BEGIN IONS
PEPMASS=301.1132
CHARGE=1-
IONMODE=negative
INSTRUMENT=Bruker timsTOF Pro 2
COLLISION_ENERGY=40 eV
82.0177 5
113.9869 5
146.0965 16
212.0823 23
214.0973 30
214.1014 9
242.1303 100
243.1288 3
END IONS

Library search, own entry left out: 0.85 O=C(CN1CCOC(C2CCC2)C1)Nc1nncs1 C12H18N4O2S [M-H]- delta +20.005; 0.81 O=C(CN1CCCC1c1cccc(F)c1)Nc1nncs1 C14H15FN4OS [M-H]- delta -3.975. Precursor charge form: [M-H]-. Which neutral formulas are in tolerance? C15H18N4OS (+1.1 ppm), C12H16F6N2 (-4.3 ppm), C12H16F2N4O3 (+4.7 ppm), C17H16F2N2O (-8.6 ppm); 39 CHNOPSFCl formulas within 10 ppm. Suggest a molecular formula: C15H18N4OS. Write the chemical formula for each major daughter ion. 146.0965 C10H12N-. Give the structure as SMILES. Cc1ccc(CN(CC(=O)Nc2nncs2)C2CC2)cc1. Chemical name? 2-{cyclopropyl[(4-methylphenyl)methyl]amino}-N-(1,3,4-thiadiazol-2-yl)acetamide.
